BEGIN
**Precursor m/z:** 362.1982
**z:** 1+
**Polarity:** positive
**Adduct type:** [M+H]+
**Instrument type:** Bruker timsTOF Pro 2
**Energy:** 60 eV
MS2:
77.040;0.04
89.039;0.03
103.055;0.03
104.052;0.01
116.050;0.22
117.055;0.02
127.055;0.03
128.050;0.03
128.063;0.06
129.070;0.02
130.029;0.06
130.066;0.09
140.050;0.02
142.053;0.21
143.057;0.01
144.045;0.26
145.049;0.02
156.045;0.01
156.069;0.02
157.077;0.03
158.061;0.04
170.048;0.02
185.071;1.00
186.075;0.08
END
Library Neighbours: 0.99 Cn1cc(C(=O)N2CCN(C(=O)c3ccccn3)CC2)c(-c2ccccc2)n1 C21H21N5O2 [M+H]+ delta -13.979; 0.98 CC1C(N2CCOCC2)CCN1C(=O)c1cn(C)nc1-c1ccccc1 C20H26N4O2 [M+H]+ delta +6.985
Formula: C21H23N5O
Fragments: 185.071 C11H9N2O+; 142.053 C9H6N2+; 130.066 C9H8N+; 128.050 C9H6N+; 116.050 C8H6N+; 77.040 C6H5+
Smiles: Cn1cc(C(=O)N2CCN(Cc3ccccn3)CC2)c(-c2ccccc2)n1
